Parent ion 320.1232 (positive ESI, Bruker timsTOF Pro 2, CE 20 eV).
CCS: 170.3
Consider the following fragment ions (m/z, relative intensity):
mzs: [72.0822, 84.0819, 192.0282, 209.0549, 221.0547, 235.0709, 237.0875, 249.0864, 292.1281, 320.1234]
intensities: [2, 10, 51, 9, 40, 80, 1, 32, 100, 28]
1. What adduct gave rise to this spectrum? [M+H]+
2. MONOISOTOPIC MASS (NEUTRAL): 319.1155
3. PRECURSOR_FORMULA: C16H19FN3OS+
4. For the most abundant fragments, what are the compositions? 292.1281 C15H19FN3S+; 249.0864 C13H14FN2S+; 235.0709 C12H12FN2S+; 221.0547 C11H10FN2S+; 192.0282 C10H7FNS+
5. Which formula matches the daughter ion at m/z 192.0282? C10H7FNS+
6. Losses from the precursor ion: CO (carbon monoxide) to 292.1281
7. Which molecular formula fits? C16H18FN3OS
8. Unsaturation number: 9
9. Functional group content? lactam, tertiary amine, benzene ring, thiazole, aryl fluoride
10. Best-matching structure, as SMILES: CC1C(=O)NCCCN1Cc1csc(-c2ccc(F)cc2)n1
